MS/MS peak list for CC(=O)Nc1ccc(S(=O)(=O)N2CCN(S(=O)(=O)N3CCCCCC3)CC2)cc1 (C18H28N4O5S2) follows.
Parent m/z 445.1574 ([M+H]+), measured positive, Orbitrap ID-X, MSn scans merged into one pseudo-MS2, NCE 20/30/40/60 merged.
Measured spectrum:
Mz = [65.0385, 83.0600, 84.0679, 92.0493, 93.0333, 98.0962, 108.0442, 134.0599, 162.0580, 198.0217, 282.0909, 445.1571]
abundance = [1.000, 0.418, 0.207, 0.228, 0.275, 0.284, 0.282, 0.866, 0.324, 0.753, 0.178, 0.548]
label = ["C5H5+", "C4H7N2+", "C4H8N2+", "C6H6N+", "", "C6H12N+", "", "C8H8NO+", "C6H12NO2S+", "C8H8NO3S+", "C12H16N3O3S+", "C18H29N4O5S2+"]
